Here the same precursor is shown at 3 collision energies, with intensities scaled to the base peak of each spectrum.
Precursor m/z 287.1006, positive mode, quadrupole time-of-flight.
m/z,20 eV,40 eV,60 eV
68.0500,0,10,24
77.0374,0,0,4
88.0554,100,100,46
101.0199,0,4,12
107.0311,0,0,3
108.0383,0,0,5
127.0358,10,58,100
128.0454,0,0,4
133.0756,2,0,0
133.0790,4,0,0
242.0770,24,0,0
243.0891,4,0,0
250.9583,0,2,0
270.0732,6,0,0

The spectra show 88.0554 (C4H7FN+) as the strongest signal at low energy, with 127.0358 (C7H5F2+) taking its place at high energy.
adduct	[M+H]+
fragments	242.0770 C12H11F3NO+; 127.0358 C7H5F2+; 88.0554 C4H7FN+; 68.0500 C4H6N+
formula	C13H13F3N2O2
smiles	C1(C(N)=O)CC(F)CN1C(=O)Cc1ccc(F)cc1F
